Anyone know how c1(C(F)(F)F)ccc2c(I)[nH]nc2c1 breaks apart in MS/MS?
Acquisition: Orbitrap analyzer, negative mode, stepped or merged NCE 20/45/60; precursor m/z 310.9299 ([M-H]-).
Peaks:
115.029(0.048)
126.904(1.000)
163.010(0.063)
183.016(0.377)
184.024(0.080)
310.928(0.815)
